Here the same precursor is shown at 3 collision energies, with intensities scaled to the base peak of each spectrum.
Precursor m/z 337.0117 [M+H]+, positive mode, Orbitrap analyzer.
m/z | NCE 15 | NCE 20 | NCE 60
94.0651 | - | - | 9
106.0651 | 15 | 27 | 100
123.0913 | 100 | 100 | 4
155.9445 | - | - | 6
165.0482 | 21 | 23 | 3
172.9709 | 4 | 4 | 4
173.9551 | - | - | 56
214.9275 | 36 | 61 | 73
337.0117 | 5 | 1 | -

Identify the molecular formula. C13H13BrN4S
Propose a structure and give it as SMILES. SC(=NCCc1ccccn1)Nc1ccc(Br)cn1
